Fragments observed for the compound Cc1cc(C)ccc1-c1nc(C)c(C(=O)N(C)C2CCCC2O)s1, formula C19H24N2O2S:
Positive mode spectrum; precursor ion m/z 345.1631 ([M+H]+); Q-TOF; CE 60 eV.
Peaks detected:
Low (up to 5%): 261.1060 230.0643 189.0612 188.0532 130.0653 115.0548 112.0218 70.9955. Mid (5 to 30%): 202.0694 134.0191 117.0579 105.0701 96.0812. High (over 30%): 204.0850 149.0424 132.0813.
